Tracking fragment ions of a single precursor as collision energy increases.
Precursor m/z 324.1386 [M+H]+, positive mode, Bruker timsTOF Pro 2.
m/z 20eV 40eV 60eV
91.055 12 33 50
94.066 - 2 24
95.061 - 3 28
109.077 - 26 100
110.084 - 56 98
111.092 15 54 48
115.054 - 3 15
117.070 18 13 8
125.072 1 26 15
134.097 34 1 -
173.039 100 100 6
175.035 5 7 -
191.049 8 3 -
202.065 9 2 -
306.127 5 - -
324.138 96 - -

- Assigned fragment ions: 134.097 C9H12N+, 117.070 C9H9+, 115.054 C9H7+, 111.092 C6H11N2+, 110.084 C6H10N2+, 109.077 C6H9N2+, 95.061 C5H7N2+, 94.066 C6H8N+
- Elemental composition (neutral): C15H21N3O3S
- Give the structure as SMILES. Cc1nn(C)c(C)c1S(=O)(=O)NCC(O)Cc1ccccc1
